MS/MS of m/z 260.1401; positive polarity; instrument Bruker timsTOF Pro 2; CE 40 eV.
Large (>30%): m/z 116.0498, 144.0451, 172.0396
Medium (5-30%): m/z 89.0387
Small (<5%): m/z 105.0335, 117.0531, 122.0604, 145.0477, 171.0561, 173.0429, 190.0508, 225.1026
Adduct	[M+H]+
Neutral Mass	259.1321
Candidate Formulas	C11H18FN3O3 (-1.5 ppm), C14H17N3O2 (+2.9 ppm), C13H22ClNO2 (-4.2 ppm), C9H18ClN7 (+6.2 ppm); 12 CHNOPSFCl formulas within 10 ppm
Formula	C14H17N3O2
Smiles	CC(C)(N)CNC(=O)c1coc(-c2ccccc2)n1
